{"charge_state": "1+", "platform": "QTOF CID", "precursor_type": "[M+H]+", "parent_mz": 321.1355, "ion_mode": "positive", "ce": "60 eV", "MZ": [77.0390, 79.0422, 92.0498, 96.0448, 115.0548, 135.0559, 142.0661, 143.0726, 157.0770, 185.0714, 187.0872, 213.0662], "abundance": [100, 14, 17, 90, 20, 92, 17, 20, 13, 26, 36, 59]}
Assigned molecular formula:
C18H16N4O2
Can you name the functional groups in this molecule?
amide, benzene ring, pyridine, pyrazole
Give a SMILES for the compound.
O=C(Nc1cccc(Oc2ccncc2)c1)c1cc(C2CC2)[nH]n1
